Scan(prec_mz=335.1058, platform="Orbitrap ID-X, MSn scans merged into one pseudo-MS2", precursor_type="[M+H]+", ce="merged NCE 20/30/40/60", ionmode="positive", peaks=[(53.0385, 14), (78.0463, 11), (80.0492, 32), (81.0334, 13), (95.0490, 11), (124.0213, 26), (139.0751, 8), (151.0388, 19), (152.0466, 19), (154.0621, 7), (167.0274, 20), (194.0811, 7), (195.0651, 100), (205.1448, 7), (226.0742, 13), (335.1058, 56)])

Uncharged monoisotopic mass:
334.0987
Which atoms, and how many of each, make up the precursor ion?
C16H19N2O4S+
Interpreted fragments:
195.0651 C10H11O4+; 167.0274 C7H7N2OS+; 152.0466 C8H8O3+; 151.0388 C8H7O3+; 124.0213 C6H6NS+
Composition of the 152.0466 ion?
C8H8O3+
m/z 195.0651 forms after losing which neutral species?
C6H8N2S
Formula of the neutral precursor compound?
C16H18N2O4S
Rings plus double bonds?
9
Groups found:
amide, methoxy, benzene ring, thiophene
Enter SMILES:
COc1cc(C(=O)NN=Cc2ccsc2C)cc(OC)c1OC
